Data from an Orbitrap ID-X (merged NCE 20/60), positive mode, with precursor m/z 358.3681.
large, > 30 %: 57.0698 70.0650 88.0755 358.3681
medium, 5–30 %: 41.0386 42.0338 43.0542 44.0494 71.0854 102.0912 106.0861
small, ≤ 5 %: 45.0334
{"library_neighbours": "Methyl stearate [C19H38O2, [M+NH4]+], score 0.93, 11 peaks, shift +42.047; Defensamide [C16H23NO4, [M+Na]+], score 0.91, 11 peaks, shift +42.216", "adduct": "[M+H]+", "formula": "C22H47NO2", "fragments": "106.0861 C4H12NO2+; 102.0912 C5H12NO+; 88.0755 C4H10NO+; 71.0854 C5H11+; 70.0650 C4H8N+; 57.0698 C4H9+; 44.0494 C2H6N+; 41.0386 C3H5+", "diagnostic_ions": "57.0698 = butyl cation", "smiles": "CCCCCCCCCCCCCCCCCCN(CCO)CCO", "name": "Stearyldiethanolamine"}
